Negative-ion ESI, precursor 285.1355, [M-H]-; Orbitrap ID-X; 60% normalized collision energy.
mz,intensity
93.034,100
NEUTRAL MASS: 286.1430
FORMULA: C15H18N4O2
GROUPS: amide, benzene ring
SMILES: Cc1nc2n(n1)CC(NC(=O)COc1ccccc1)CC2
